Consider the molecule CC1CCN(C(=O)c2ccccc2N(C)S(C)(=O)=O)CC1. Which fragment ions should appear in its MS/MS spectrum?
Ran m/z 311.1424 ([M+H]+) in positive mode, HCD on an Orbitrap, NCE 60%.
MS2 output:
<mzs>91.0539 98.0961 100.1117 104.0491 105.0569 106.0648 116.0491 134.0597</mzs>
<intensities>0.084 0.449 0.078 0.156 0.196 0.346 0.268 1.000</intensities>
<label>"C7H7+" "C6H12N+" "C6H14N+" "C7H6N+" "C7H7N+" "C7H8N+" "C8H6N+" "C8H8NO+"</label>
